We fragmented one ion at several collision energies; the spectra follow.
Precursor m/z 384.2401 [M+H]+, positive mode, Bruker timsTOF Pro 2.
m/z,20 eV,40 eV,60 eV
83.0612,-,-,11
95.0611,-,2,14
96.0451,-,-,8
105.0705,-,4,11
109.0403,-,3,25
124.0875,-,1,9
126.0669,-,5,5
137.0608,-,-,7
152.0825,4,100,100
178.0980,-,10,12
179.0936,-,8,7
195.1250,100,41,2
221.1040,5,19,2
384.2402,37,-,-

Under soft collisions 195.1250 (C9H15N4O+) leads; under hard collisions 152.0825 (C7H10N3O+) leads.
Formula: C21H29N5O2
Smiles: COc1ccnc(N2CCN(C(=O)NCC(C)(C)c3ccccc3C)CC2)n1
Name: 4-(4-methoxypyrimidin-2-yl)-N-[2-methyl-2-(2-methylphenyl)propyl]piperazine-1-carboxamide
